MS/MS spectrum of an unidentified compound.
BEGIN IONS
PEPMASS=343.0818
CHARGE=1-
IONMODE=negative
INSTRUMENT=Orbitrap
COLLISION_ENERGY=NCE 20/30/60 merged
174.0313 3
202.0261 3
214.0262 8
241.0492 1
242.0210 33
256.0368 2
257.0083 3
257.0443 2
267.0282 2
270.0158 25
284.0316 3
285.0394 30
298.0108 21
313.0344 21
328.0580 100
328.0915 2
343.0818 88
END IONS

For [M-H]- the neutral molecule weighs 343.0818 + 1.0073 = 344.0891.
Mass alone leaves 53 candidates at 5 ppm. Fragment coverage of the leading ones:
C16H18F2O4S -0.9 ppm, 99%
C10H17F5O7 -1.1 ppm, 94%
C18H16O7 -1.5 ppm, 99%
C13H13N8O2P -2.4 ppm, 92%
C9H18F2N6O2S2 -2.9 ppm, 85%
Coverage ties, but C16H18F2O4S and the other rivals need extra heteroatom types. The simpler C18H16O7 is right (-1.5 ppm; RDBE 11).
How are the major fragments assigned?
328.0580 C17H12O7-, loss of a methyl radical (CH3)
313.0344 C16H9O7-, loss of C2H6
285.0394 C15H9O6-, loss of C3H6O
NP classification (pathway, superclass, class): Polyketides / Polycyclic aromatic polyketides
It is Obtusin, C18H16O7; SMILES string COc1cc2c(c(O)c1OC)C(=O)c1c(cc(C)c(O)c1OC)C2=O.
